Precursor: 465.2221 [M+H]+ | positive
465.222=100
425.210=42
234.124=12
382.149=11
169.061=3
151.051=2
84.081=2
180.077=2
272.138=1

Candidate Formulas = C22H27F3N6O2 (+0.1 ppm), C20H36ClF3O6 (-0.9 ppm), C21H38Cl2N4OS (+1.0 ppm), C20H38ClN4O2PS (+1.4 ppm); 101 CHNOPSFCl formulas within 5 ppm
Formula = C22H27F3N6O2
Rdbe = 11
Groups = amide; tertiary amine; pyridine; piperidine; piperazine; pyrazole; trifluoromethyl
Smiles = O=C(c1cc2n(n1)CCCO2)N1CCC(N2CCN(c3ccc(C(F)(F)F)cn3)CC2)CC1
Instrument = Orbitrap ID-X
Collision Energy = 20% (normalized)
